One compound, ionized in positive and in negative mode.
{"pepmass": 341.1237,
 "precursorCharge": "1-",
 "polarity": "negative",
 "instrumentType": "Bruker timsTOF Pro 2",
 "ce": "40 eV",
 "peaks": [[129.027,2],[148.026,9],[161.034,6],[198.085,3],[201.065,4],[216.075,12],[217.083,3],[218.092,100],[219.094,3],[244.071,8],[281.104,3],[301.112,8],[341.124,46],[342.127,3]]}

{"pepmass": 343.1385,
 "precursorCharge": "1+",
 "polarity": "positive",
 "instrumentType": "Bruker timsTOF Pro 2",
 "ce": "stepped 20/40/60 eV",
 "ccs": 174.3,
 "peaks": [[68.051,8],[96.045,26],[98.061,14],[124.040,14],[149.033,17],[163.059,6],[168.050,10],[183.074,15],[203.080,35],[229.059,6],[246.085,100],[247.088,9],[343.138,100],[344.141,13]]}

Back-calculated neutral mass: 342.1310 from 341.1237 as [M-H]-, 342.1312 from 343.1385 as [M+H]+.
Question: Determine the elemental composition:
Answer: C15H17F3N4O2
Question: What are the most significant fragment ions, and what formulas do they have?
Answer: from the [M-H]- precursor, 301.112 C15H14FN4O2-, 244.071 C10H9F3N3O-, 218.092 C9H11F3N3-, 216.075 C9H9F3N3-, 148.026 C5H3F3N2-
Question: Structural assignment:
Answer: Cc1nc(C)c(C(=O)N2CCCC(c3ncc(C(F)(F)F)[nH]3)C2)o1
Question: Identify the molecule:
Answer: 1-(2,4-dimethyl-1,3-oxazole-5-carbonyl)-3-[5-(trifluoromethyl)-1H-imidazol-2-yl]piperidine
